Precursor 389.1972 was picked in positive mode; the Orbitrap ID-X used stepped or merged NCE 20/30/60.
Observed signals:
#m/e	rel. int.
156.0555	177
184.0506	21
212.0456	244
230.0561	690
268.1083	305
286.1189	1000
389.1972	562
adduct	[M+H]+
formula	C23H24N4O2
smiles	CCN(C(=O)c1cc2c(=O)n(CC(C)C)c3ccccc3n2n1)c1ccccc1
name	N-ETHYL-5-(2-METHYLPROPYL)-4-OXO-N-PHENYL-4H,5H-PYRAZOLO[1,5-A]QUINOXALINE-2-CARBOXAMIDE
